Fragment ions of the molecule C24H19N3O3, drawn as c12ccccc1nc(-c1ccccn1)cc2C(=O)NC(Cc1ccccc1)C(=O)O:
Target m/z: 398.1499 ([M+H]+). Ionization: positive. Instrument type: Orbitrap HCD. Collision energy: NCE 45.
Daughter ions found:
{91.0542   46; 205.0759   999; 206.0837   254; 233.0708   455; 234.0912   97; 235.0942   210; 238.0737   58; 250.0972   46; 251.0813   103; 324.1494   93; 352.1442   130; 354.1598   66}
